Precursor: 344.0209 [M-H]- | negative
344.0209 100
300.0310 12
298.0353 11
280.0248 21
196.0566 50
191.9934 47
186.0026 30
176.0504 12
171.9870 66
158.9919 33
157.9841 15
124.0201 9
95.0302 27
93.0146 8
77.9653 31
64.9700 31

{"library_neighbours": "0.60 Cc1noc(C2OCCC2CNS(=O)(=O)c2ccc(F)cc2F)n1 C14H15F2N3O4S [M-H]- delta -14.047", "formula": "C14H10F3NO4S", "fragments": "191.9934 C6H4F2NO2S-; 171.9870 C6H3FNO2S-; 158.9919 C6H4FO2S-", "groups": "carboxylic acid; sulfonamide; benzene ring; aryl fluoride", "smiles": "c1(F)cc(F)ccc1S(=O)(=O)NCc1cc(C(=O)O)ccc1F", "instrument": "Orbitrap ID-X, MSn scans merged into one pseudo-MS2", "collision_energy": "stepped or merged NCE 20/30/40/60"}
